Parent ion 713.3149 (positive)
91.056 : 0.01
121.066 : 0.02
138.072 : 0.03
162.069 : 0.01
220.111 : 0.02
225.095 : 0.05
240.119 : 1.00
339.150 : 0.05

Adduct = [2M+H]+
Formula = C20H21FN2O3
Precursor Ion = C40H43F2N4O6+
Smiles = Cc1ccc(N2CC(C(=O)NCc3cccc(CO)c3)CC2=O)c(F)c1
Instrument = Bruker timsTOF Pro 2
Collision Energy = 60 eV
Ccs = 256.1
